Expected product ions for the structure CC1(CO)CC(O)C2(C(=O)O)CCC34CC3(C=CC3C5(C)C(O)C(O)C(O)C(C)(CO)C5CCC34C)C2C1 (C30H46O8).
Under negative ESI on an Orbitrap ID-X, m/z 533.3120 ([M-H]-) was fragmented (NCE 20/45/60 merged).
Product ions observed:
strong (>30%): 485.2891 [C29H41O6-] 533.3100 [C30H45O8-]
medium (5-30%): 59.0135 [C2H3O2-] 83.0498 [C5H7O-] 421.2744 [C28H37O3-] 515.2993 [C30H43O7-]
